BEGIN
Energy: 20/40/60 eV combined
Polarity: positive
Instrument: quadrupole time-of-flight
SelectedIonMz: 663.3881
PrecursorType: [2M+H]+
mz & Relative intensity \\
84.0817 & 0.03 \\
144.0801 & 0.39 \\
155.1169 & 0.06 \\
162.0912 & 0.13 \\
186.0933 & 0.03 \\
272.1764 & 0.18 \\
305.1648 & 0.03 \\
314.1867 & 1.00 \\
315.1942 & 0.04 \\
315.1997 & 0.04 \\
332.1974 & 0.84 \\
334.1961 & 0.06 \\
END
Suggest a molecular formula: C18H25N3O3. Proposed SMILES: CC(=O)NC1CCCN(C(=O)CN2CCc3ccc(CO)cc32)C1.
